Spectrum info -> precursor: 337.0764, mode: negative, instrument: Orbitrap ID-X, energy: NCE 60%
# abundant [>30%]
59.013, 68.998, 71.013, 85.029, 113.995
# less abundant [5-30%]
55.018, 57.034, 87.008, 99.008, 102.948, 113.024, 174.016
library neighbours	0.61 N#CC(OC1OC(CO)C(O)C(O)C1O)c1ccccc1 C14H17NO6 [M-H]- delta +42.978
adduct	[M-H]-
formula	C12H18O11
diagnostic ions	113.024 = hexuronic-acid or hexose ring fragment; 59.013 = acetate or sugar cross-ring ion
class	Fatty Acyls / Fatty acyl glycosides
np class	Carbohydrates / Saccharides
name	ascorbyl glucoside
smiles	C1(=O)OC(C(O)CO)C(O)=C1OC1OC(CO)C(O)C(O)C1O
reported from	Lycium barbarum
